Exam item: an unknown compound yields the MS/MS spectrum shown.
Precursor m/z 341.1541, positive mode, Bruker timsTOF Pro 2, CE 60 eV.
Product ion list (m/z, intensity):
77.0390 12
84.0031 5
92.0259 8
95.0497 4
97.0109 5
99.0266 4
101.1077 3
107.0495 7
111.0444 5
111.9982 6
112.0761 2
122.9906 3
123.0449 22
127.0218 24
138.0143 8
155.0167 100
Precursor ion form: [M+H]+
Based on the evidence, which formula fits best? C16H24N2O4S
Please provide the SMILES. C(C)(CS(=O)(=O)c1ccc(OC)cc1)C(=O)N1CCNC(C)C1
